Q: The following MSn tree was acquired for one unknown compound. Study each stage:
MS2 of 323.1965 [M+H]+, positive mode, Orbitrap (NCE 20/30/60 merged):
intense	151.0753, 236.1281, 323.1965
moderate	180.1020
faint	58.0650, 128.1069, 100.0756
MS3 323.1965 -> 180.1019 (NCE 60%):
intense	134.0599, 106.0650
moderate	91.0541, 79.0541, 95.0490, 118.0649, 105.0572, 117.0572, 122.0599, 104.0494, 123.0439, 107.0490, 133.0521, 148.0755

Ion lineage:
C17H27N2O4+ -(C7H13NO2)-> C10H14NO2+
Q: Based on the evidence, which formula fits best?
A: C17H26N2O4
Q: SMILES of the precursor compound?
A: COc1ccc(CC(=O)NCCCN2CCOCC2)cc1OC
